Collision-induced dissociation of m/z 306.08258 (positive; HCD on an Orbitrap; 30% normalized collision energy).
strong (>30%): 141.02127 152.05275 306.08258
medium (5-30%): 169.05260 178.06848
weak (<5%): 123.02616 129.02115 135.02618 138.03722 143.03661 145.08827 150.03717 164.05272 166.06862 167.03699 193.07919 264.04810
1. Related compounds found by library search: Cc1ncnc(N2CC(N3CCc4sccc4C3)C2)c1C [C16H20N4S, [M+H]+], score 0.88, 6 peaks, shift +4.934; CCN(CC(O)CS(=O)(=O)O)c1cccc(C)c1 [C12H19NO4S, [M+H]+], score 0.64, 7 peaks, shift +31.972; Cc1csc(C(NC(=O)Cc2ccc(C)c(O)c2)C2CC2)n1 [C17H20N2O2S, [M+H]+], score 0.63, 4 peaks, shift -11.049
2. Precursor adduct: [M+H]+
3. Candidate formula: C15H16ClN3S
4. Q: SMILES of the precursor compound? Clc1cnccc1N1CC(N2CCc3sccc3C2)C1
